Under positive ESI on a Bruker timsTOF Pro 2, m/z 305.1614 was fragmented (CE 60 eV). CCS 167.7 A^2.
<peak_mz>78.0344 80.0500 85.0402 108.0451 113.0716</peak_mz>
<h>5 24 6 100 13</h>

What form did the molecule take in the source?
[M+H]+
Elemental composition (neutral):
C15H20N4O3
SMILES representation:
CCn1cc(OC2COCC2NC(=O)c2[nH]ccc2C)cn1
